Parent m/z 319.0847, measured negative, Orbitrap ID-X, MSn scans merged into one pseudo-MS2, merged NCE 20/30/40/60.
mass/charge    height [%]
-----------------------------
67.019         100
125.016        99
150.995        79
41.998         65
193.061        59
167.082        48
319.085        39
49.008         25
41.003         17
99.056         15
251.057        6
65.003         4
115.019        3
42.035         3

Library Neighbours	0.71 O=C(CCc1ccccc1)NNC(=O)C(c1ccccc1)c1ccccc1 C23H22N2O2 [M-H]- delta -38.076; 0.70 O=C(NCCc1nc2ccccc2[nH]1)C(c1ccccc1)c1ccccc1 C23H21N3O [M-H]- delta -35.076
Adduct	[M-H]-
Neutral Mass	320.0928
Candidate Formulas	C11H18Cl2N6O (+0.2 ppm), C11H17ClF4N2O2 (+1.6 ppm), C16H17ClN2O3 (-2.5 ppm), C13H17FO8 (+3.8 ppm); 37 CHNOPSFCl formulas within 5 ppm
Formula	C16H17ClN2O3
Fragments	193.061 C9H9N2O3-, 150.995 C8H4ClO-, 125.016 C7H6Cl-, 67.019 C4H3O-, 41.998 CNO-
Groups	amide, benzene ring, furan, aryl chloride
Smiles	O=C(Cc1ccc(Cl)cc1)NCCCNC(=O)c1ccco1
